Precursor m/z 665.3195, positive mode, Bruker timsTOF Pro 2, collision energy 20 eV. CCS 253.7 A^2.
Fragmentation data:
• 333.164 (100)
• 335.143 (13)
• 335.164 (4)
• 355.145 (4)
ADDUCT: [2M+H]+
FORMULA: C18H24N2O2S
